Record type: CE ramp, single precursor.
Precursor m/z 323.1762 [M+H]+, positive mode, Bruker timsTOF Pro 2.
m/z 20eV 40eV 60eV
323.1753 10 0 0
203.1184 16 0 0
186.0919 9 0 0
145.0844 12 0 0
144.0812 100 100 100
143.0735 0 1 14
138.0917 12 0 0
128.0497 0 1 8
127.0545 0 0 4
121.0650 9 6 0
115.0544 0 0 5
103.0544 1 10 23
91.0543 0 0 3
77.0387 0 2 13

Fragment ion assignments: 203.1184 C12H15N2O+; 144.0812 C10H10N+; 143.0735 C10H9N+; 138.0917 C8H12NO+; 103.0544 C8H7+; 77.0387 C6H5+. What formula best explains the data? C20H22N2O2. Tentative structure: Cn1cc(CCC(=O)NC(CO)c2ccccc2)c2ccccc21. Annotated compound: N-(2-hydroxy-1-phenylethyl)-3-(1-methyl-1H-indol-3-yl)propanamide.
